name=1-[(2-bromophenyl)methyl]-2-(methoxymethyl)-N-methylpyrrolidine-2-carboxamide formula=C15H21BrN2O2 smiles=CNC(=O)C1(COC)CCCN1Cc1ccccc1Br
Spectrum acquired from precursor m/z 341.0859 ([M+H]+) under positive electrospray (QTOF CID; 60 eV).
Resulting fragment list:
- +++, > 30 %: 168.9652 [C7H6Br+]
- ++, 5–30 %: 89.0392 [C7H5+] / 90.0468 [C7H6+]
